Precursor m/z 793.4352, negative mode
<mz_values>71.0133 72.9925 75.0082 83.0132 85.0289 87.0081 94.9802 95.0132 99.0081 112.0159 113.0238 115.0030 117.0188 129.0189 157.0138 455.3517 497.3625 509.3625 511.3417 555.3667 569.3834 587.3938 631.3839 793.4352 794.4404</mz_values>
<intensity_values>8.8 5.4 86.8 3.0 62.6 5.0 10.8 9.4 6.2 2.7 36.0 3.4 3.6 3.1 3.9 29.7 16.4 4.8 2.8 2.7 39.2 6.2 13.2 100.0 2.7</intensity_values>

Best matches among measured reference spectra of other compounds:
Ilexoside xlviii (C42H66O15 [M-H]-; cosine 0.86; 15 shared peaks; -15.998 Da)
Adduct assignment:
[M-H]-
Formula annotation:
C42H66O14
Q: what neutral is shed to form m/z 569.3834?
C7H12O8
Which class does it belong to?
Prenol lipids / Terpene glycosides
Inferred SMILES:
CC1(C)CCC2(C(=O)OC3OC(CO)C(O)C(O)C3O)CCC3(C)C(=CCC4C5(C)CCC(OC6OC(C(=O)O)C(O)C(O)C6O)C(C)(C)C5CCC43C)C2C1
What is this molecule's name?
Wedelin
Has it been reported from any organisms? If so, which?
Panax japonicus, Chenopodium quinoa, among others
MS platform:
Orbitrap ID-X
Collision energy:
merged NCE 20/45/60
